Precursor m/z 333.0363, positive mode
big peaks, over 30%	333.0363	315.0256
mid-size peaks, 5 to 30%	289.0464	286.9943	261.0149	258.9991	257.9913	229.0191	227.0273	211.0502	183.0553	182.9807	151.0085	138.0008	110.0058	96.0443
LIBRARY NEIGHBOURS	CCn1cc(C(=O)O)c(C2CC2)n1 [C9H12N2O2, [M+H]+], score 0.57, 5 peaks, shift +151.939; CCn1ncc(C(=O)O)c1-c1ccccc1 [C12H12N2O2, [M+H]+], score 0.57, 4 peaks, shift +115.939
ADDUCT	[M+H]+
FORMULA	C15H12N2O3S2
PRECURSOR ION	C15H13N2O3S2+
GROUPS	carboxylic acid, benzene ring, pyridine, thiazole
SMILES	CCOc1ccc2nc(Sc3ncccc3C(=O)O)sc2c1
INSTRUMENT	Orbitrap ID-X
COLLISION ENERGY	NCE 20/30/60 merged
